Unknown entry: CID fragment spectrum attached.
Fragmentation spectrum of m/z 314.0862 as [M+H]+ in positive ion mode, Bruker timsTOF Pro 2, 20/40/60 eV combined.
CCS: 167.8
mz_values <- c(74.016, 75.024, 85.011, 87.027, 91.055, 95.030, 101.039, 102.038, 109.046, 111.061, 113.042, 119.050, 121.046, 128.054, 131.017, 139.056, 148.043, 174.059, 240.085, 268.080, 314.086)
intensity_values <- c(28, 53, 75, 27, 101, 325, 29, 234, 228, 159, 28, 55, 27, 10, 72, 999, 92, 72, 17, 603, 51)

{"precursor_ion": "C14H17FNO4S+", "fragments": "268.080 C13H15FNO2S+, 139.056 C8H8FO+, 95.030 C6H4F+", "formula": "C14H16FNO4S", "smiles": "CC(Oc1cccc(F)c1)C(=O)NC1(C(=O)O)CCSC1"}
